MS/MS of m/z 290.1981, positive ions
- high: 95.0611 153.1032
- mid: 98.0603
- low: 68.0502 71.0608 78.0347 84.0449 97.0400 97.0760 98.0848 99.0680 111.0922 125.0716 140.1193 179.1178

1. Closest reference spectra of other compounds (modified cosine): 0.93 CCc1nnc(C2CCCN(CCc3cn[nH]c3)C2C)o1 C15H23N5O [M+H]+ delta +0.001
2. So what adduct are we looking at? [M+H]+
3. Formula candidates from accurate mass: C15H23N5O (+1.9 ppm), C12H24FN5O2 (-2.0 ppm), C10H23F4N5 (+6.4 ppm), C12H27N5OS (-9.7 ppm); 8 CHNOPSFCl formulas within 10 ppm
4. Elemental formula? C15H23N5O
5. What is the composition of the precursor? C15H24N5O+
6. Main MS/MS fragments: 153.1032 C8H13N2O+; 140.1193 C7H14N3+; 95.0611 C5H7N2+
7. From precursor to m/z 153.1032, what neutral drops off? C7H11N3
8. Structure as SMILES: CCc1nnc(C2CCCN(Cc3n[nH]cc3C)C2C)o1
9. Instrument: Bruker timsTOF Pro 2
10. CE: 60 eV
11. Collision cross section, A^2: 169.3
